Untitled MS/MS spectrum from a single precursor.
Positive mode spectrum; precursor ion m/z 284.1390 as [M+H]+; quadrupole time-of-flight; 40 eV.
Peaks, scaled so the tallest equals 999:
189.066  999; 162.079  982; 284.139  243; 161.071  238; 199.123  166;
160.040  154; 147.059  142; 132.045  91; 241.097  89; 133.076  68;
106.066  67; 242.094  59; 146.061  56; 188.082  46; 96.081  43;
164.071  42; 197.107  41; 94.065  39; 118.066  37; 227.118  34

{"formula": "C16H17N3O2", "smiles": "CN1Cc2c(NC(=O)C3(C#N)CCCC3)cccc2C1=O"}
